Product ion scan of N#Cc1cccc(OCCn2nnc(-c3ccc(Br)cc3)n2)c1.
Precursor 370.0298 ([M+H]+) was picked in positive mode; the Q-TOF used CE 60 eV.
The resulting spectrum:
```
[75.0228,21] [C6H3+],
[77.0387,20] [C6H5+],
[89.0395,12] [C7H5+],
[91.0427,12] [C6H5N+],
[91.0546,74] [C7H7+],
[102.0341,100] [C7H4N+],
[116.0500,53] [C8H6N+],
[117.0574,26] [C8H7N+],
[118.0532,30],
[118.0651,24] [C8H8N+],
[128.0502,22] [C9H6N+]
```
